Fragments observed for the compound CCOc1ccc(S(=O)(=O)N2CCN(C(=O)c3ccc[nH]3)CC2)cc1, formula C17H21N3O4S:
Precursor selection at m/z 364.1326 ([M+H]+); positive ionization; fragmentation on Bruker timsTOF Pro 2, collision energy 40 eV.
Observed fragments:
273.1102   49
271.1116   583 C12H19N2O3S+
187.0234   54
185.0274   999 C8H9O3S+
149.0698   116 C8H9N2O+
149.0387   168
137.0603   178
121.0655   310 C8H9O+
109.0289   76
94.0294   590 C5H4NO+
91.0544   34 C7H7+
86.0841   183 C4H10N2+
85.0763   601 C4H9N2+
83.0606   46 C4H7N2+
77.0386   51 C6H5+
66.0344   22 C4H4N+
Collision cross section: 184.0
